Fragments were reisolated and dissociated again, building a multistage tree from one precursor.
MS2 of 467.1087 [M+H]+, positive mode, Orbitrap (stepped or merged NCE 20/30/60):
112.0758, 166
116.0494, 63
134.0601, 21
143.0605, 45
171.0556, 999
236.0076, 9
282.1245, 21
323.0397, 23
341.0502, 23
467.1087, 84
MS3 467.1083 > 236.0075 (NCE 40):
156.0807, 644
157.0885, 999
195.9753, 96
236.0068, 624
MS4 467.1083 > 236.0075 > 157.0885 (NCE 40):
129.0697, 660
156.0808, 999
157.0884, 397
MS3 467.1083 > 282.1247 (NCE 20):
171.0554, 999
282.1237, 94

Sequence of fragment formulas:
C23H24BrN4O2+ -(C12H13N3O2)-> C11H11BrN+ -(Br)-> C11H11N+
C23H24BrN4O2+ -(C7H8BrN)-> C16H16N3O2+
Empirical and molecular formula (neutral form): C23H23BrN4O2
Structural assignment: Cc1cc(Br)ccc1NC(=O)C1CCN(C(=O)c2cccn2-c2cccnc2)CC1
Which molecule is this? N-(4-BROMO-2-METHYLPHENYL)-1-[1-(PYRIDIN-3-YL)-1H-PYRROLE-2-CARBONYL]PIPERIDINE-4-CARBOXAMIDE
